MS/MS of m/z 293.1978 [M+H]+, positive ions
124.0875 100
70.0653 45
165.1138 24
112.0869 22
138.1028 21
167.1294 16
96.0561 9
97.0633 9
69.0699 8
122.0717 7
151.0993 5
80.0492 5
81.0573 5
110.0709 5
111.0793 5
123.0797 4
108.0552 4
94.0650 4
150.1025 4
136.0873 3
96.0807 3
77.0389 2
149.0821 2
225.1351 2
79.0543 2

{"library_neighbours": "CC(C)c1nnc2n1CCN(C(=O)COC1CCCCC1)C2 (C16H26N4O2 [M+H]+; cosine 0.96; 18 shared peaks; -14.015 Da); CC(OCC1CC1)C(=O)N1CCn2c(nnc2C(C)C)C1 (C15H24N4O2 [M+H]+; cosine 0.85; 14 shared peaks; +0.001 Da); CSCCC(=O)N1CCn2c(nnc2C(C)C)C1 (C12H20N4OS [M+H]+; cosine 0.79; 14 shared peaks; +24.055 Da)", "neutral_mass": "292.1899", "candidate_formulas": "C12H25FN4O3 (-1.9 ppm), C15H24N4O2 (+2.0 ppm), C15H32OS2 (+3.6 ppm), C14H28O6 (+6.6 ppm); 10 CHNOPSFCl formulas within 10 ppm", "formula": "C15H24N4O2", "smiles": "CC(C)c1nnc2n1CCN(C(=O)COC1CCCC1)C2", "instrument": "Bruker timsTOF Pro 2", "collision_energy": "60 eV", "ccs": "172.2"}
